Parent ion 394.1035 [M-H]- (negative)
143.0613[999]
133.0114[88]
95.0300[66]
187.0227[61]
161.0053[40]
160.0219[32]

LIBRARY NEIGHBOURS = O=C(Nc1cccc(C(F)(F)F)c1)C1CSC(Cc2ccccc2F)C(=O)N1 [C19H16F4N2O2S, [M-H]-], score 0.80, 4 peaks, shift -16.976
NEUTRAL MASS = 395.1104
CANDIDATE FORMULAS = C21H18FN3O2S (+1.0 ppm), C10H18ClF4N7O3 (+3.0 ppm), C18H22NO7P (-6.6 ppm), C24H14FN3O2 (+9.5 ppm); 168 CHNOPSFCl formulas within 10 ppm
FORMULA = C21H18FN3O2S
FRAGMENTS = 187.0227 C11H7OS-, 160.0219 C9H6NS-, 143.0613 C9H7N2-, 133.0114 C8H5S-, 95.0300 C6H4F-
GROUPS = amide, lactam, thioether, benzene ring, pyridine, aryl fluoride
SMILES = O=C(Nc1ccc2ccccc2n1)C1CSC(Cc2ccccc2F)C(=O)N1
NAME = 6-[(2-fluorophenyl)methyl]-5-oxo-N-(quinolin-2-yl)thiomorpholine-3-carboxamide
INSTRUMENT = Bruker timsTOF Pro 2
COLLISION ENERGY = 60 eV
CCS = 199.5
